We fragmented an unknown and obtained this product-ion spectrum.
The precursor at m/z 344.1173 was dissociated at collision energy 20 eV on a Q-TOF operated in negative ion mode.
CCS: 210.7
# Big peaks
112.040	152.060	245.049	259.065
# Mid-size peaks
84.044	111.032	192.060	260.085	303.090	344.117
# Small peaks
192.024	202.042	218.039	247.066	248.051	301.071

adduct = [M-H]-
formula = C18H20ClN3O2
smiles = CCc1onc(C)c1NC(=O)N1CC=C(c2cccc(Cl)c2)CC1
